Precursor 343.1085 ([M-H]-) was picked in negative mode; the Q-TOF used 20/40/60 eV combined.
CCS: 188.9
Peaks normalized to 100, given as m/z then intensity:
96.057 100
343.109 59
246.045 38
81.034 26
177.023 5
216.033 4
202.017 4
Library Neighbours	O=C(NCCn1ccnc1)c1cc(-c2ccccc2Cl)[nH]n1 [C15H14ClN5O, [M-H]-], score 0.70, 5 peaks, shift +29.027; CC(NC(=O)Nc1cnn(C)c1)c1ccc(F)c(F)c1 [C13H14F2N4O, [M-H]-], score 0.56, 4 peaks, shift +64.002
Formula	C16H17ClN6O
Fragments	246.045 C12H9ClN3O-; 177.023 C9H6ClN2-; 96.057 C4H6N3-
Smiles	CCc1nncn1CCNC(=O)c1cc(-c2ccccc2Cl)[nH]n1
